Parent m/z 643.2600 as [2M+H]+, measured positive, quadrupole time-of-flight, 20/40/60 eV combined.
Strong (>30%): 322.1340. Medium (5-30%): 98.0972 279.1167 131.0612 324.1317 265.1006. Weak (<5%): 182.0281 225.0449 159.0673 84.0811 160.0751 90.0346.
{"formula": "C14H19N5O2S", "precursor_ion": "C28H39N10O4S2+", "fragments": "98.0972 C6H12N+", "smiles": "C=C(C)CN(CC)S(=O)(=O)c1cccc(-c2nnnn2C)c1"}
